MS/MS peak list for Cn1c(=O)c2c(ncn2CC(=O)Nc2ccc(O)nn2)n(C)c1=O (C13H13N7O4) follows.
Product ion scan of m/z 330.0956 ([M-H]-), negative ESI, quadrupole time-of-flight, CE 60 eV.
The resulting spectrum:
179.058 | 0.567 = C7H7N4O2-
164.034 | 1.000
135.031 | 0.088 = C5H3N4O-
135.007 | 0.146
122.036 | 0.483 = C5H4N3O-
107.013 | 0.061
94.041 | 0.060 = C4H4N3-
79.030 | 0.072 = C4H3N2-
CCS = 178.3
